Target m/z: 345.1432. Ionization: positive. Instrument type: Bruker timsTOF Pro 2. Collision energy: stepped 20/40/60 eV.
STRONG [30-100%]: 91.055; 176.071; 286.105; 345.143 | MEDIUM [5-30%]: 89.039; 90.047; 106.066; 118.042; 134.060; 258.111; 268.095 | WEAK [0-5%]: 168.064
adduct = [M+H]+
neutral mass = 344.1348
precursor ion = C16H20F3N2O3+
formula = C16H19F3N2O3
groups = amide, alcohol, benzene ring, piperidine, trifluoromethyl
smiles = CC(=O)NCc1ccc(C(=O)N2CCCC(O)(C(F)(F)F)C2)cc1
